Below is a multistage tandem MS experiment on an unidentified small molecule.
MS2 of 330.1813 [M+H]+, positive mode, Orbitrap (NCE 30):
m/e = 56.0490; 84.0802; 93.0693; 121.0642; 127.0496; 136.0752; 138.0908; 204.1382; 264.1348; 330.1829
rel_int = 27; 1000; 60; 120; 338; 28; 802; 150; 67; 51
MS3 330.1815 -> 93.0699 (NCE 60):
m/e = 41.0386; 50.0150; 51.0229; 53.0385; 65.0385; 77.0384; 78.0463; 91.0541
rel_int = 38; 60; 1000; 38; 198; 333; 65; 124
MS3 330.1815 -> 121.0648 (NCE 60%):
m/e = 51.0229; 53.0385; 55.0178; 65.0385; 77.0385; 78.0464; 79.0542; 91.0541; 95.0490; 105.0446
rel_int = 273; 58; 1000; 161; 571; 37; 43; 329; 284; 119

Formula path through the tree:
C18H24N3O3+ -(C11H15N3O3)-> C7H9+
C18H24N3O3+ -(C10H15N3O2)-> C8H9O+
Q: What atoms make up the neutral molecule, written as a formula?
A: C18H23N3O3
Q: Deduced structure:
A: COc1cnc(OC2CCN(C(=O)C3CC4C=CC3C4)CC2)nc1
